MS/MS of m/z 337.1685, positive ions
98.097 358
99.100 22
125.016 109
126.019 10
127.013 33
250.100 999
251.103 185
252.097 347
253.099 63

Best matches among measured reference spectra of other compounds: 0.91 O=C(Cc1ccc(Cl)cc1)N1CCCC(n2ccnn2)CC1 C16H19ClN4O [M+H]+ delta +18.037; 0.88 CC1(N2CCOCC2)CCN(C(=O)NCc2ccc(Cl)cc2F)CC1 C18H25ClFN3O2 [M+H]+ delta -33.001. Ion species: [M+H]+. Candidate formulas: C18H25ClN2O2 (+2.3 ppm), C17H25N2O3P (+2.8 ppm), C16H21FN4O3 (+4.3 ppm), C15H29ClN2O2S (-7.7 ppm), C11H21F5N4O2 (+8.2 ppm); 45 CHNOPSFCl formulas within 10 ppm. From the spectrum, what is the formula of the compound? C18H25ClN2O2. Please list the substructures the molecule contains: amide; tertiary amine; benzene ring; piperidine; morpholine; aryl chloride. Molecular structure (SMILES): O=C(Cc1ccccc1Cl)N1CCCCC1CN1CCOCC1. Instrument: Bruker timsTOF Pro 2. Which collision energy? 40 eV. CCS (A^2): 173.9.
